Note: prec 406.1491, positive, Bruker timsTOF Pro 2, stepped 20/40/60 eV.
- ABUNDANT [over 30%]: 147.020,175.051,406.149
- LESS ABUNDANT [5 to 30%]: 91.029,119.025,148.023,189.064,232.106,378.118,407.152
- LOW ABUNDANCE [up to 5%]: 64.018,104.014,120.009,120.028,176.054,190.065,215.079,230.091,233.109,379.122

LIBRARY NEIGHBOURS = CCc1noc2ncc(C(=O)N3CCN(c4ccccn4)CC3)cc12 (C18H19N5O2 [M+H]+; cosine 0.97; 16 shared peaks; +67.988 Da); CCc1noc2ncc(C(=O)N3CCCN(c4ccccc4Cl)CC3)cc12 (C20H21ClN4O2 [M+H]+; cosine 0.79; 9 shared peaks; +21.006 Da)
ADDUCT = [M+H]+
FORMULA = C19H18F3N5O2
FRAGMENTS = 189.064 C8H8F3N2+; 175.051 C9H7N2O2+; 147.020 C7H3N2O2+
GROUPS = amide; pyridine; piperazine; trifluoromethyl
SMILES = CCc1noc2ncc(C(=O)N3CCN(c4cc(C(F)(F)F)ccn4)CC3)cc12
